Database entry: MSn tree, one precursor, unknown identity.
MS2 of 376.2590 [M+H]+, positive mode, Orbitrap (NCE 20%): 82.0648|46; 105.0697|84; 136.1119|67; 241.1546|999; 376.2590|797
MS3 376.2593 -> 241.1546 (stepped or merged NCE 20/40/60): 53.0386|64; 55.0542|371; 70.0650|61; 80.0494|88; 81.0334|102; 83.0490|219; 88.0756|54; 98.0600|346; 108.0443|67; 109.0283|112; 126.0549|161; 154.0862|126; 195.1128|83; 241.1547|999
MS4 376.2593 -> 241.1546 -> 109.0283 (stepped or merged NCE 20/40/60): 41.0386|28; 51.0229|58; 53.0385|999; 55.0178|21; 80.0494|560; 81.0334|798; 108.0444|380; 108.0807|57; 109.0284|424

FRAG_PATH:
C21H34N3O3+ -(C9H13N)-> C12H21N2O3+
Question: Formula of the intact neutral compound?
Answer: C21H33N3O3
Question: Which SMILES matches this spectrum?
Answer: CCOC1CC(CNC(=O)N(C)Cc2cccc(C)c2)(N2CCOCC2)C1
